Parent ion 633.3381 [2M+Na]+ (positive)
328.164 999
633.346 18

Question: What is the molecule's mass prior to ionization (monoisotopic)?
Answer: 305.1739
Question: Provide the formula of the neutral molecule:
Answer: C16H23N3O3
Question: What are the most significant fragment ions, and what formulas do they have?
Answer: 328.164 C16H23N3NaO3+
Question: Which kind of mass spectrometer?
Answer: Bruker timsTOF Pro 2
Question: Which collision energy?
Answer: 20/40/60 eV combined
Question: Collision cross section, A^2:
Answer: 248.6
